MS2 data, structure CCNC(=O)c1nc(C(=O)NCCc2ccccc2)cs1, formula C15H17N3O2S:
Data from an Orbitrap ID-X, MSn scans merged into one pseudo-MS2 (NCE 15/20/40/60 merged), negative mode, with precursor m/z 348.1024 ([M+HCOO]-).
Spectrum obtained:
strong (>30%): 44.9977
medium (5-30%): 50.0034 81.9756 83.9912 126.9972 231.0596 302.0961
weak (<5%): 65.9984 106.0172 291.0806
